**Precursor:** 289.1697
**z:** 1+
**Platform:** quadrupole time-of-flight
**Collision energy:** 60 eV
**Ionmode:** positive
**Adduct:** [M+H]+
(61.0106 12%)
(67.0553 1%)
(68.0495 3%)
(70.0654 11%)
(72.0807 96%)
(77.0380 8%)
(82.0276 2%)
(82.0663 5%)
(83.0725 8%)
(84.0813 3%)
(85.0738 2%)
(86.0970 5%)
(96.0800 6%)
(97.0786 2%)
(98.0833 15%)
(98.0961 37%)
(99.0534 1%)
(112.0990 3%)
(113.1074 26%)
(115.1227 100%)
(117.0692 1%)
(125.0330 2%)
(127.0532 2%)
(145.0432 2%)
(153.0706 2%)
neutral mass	288.1620
fragments	115.1227 C6H15N2+; 113.1074 C6H13N2+; 98.0961 C6H12N+; 98.0833 C5H10N2+; 83.0725 C5H9N+; 72.0807 C4H10N+; 70.0654 C4H8N+; 61.0106 C2H5S+
formula	C12H24N4O2S
rdbe	3
groups	amide; tertiary amine; urea; thioether; piperazine
smiles	CSCCC(NC(N)=O)C(=O)N1CCN(C)CC1C
name	[1-(2,4-dimethylpiperazin-1-yl)-4-(methylsulfanyl)-1-oxobutan-2-yl]urea
